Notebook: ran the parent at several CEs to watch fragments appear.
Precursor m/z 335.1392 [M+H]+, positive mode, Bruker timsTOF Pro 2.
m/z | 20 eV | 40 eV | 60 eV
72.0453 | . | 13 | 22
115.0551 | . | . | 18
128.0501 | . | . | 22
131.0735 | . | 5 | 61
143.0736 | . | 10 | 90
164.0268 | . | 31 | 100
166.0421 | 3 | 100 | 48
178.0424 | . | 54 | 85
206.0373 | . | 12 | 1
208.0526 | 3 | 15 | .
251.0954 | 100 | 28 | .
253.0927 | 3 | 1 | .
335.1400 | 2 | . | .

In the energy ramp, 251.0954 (C13H16ClN2O+) starts as the base peak and 164.0268 (C9H7ClN+) ends as it.
Fragments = 251.0954 C13H16ClN2O+; 208.0526 C11H11ClNO+; 206.0373 C11H9ClNO+; 178.0424 C10H9ClN+; 166.0421 C9H9ClN+; 164.0268 C9H7ClN+; 143.0736 C10H9N+; 131.0735 C9H9N+
Formula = C15H19ClN6O
Smiles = CN(C)C(=O)CC1CN(Cc2nnnn2C)c2ccc(Cl)cc21
Name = 2-{5-chloro-1-[(1-methyl-1H-1,2,3,4-tetrazol-5-yl)methyl]-2,3-dihydro-1H-indol-3-yl}-N,N-dimethylacetamide
